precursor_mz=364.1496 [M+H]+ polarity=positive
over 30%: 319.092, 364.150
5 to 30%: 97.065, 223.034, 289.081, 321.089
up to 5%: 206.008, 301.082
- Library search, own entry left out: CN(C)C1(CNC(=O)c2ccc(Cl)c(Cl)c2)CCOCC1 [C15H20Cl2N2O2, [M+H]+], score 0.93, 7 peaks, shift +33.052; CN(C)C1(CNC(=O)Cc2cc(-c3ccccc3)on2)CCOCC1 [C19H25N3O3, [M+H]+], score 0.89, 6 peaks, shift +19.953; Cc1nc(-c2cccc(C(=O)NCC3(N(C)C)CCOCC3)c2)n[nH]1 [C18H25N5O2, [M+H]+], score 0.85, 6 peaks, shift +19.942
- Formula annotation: C18H22FN3O2S
- Interpreted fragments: 319.092 C16H16FN2O2S+, 301.082 C16H14FN2OS+, 289.081 C15H14FN2OS+, 223.034 C10H8FN2OS+, 97.065 C6H9O+
- From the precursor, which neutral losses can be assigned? C2H7N (dimethylamine or ethylamine) to 319.092
- SMILES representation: C1COCCC1(CNC(=O)c1csc(-c2ccc(F)cc2)n1)N(C)C
- Instrument: Bruker timsTOF Pro 2
- CE: 20 eV
- CCS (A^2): 188.7
